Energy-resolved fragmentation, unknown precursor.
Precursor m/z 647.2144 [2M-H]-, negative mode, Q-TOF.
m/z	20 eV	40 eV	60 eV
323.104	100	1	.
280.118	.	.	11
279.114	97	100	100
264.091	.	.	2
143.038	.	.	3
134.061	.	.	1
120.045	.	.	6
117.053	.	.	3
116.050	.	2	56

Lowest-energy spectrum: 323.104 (C18H15N2O4-) on top. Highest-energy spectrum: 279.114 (C17H15N2O2-) on top.
Fragments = 323.104 C18H15N2O4-, 279.114 C17H15N2O2-, 116.050 C8H6N-
Formula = C18H16N2O4
Smiles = COc1ccc(C(NC(=O)c2cc3ccccc3[nH]2)C(=O)O)cc1
